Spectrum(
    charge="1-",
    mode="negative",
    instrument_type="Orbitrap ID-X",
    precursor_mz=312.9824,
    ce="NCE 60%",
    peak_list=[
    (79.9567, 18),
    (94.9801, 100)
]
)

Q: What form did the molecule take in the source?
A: [M+Cl]-
Q: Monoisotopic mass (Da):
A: 278.0130
Q: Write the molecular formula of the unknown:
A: C6H14O8S2
Q: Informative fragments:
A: 79.9567 = SO3 radical anion
Q: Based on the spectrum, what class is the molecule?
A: Organosulfonic acids and derivatives
Q: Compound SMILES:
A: CS(=O)(=O)OCC(O)C(O)COS(C)(=O)=O
Q: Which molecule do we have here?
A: Treosulfan
